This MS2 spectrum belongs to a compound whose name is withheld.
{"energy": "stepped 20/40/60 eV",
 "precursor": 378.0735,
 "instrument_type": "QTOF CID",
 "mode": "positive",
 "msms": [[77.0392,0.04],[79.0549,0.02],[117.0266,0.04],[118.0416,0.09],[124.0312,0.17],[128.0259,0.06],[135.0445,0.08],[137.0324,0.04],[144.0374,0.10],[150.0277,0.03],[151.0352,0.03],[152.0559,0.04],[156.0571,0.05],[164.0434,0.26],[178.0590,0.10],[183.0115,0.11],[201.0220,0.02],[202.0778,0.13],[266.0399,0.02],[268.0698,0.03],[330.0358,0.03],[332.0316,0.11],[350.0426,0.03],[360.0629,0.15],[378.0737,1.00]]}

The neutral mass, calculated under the [M+H]+ assumption, is 378.0735 - 1.0073 = 377.0662 Da.
Taking C14H14F3N3O4S from the 157 candidates at 10 ppm (+1.4 ppm error, RDBE 8).
Candidate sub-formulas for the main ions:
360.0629 C14H13F3N3O3S+, loss of water (H2O)
332.0316 C12H9F3N3O3S+, loss of C2H6O
183.0115 C8H7O3S+, loss of C6H8F3N3O
178.0590 C6H7F3N3+, loss of C8H8O4S
164.0434 C5H5F3N3+, loss of C9H10O4S
Observed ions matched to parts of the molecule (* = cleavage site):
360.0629 *C(=O)c1ccc(S(=O)(=O)Nc2cnn(CC)c2C(F)(F)F)cc1C
332.0316 *C(=O)c1ccc(S(=O)(=O)Nc2cnn(*)c2C(F)(F)F)cc1C
183.0115 *C(=O)c1ccc(S(*)(=O)=O)cc1C
178.0590 *Nc1cnn(CC)c1C(F)(F)F
Spectrum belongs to 4-{[1-ethyl-5-(trifluoromethyl)-1H-pyrazol-4-yl]sulfamoyl}-2-methylbenzoic acid (C14H14F3N3O4S); structure given as CCn1ncc(NS(=O)(=O)c2ccc(C(=O)O)c(C)c2)c1C(F)(F)F.
Alternative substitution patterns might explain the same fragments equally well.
